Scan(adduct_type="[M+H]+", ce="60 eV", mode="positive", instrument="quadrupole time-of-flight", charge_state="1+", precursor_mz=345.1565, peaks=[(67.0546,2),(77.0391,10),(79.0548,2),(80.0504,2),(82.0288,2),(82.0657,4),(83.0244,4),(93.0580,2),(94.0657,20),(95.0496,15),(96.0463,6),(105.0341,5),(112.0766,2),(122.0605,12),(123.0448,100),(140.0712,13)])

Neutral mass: 344.1485
Ion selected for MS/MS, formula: C17H21N4O4+
What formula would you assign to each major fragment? 123.0448 C7H7O2+; 95.0496 C6H7O+; 94.0657 C6H8N+
What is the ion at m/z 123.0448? C7H7O2+
For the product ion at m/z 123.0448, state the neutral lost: C10H14N4O2
Give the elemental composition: C17H20N4O4
DBE: 10
Can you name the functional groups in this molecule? amide, lactam, furan
Proposed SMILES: CCc1ccoc1C(=O)N1CC(N2CC(c3nc(C)no3)CC2=O)C1
Common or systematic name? 1-[1-(3-ethylfuran-2-carbonyl)azetidin-3-yl]-4-(3-methyl-1,2,4-oxadiazol-5-yl)pyrrolidin-2-one
